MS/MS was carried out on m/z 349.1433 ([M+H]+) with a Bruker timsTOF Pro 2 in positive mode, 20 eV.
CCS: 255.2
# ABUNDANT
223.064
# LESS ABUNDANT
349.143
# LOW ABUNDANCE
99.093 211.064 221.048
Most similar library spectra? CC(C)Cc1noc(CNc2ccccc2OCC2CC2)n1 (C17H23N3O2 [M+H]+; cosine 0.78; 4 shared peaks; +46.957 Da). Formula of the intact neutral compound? C17H21ClN4O2. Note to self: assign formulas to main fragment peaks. 223.064 C11H12ClN2O+. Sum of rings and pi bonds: 9. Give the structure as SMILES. c1(CC(C)C)noc(CNc2cc(N3CCCC3=O)ccc2Cl)n1.
